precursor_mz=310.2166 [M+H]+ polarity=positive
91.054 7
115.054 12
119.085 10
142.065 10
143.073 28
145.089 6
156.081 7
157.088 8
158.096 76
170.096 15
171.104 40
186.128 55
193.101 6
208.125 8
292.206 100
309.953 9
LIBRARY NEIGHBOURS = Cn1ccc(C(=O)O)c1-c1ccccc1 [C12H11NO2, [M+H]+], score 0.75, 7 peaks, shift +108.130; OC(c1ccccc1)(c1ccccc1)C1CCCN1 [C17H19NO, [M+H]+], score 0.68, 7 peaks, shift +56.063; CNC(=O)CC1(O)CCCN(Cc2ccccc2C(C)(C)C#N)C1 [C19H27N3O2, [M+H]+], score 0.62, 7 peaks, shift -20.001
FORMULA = C21H27NO
FRAGMENTS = 292.206 C21H26N+; 186.128 C13H16N+; 171.104 C12H13N+; 170.096 C12H12N+; 158.096 C11H12N+; 143.073 C10H9N+; 142.065 C10H8N+; 115.054 C9H7+
RDBE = 9
SMILES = Cc1cc(C)cc(C(O)(c2cc(C)cc(C)c2)C2CCCN2)c1
INSTRUMENT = Orbitrap ID-X, MSn scans merged into one pseudo-MS2
COLLISION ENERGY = stepped or merged NCE 15/20/30/40/60
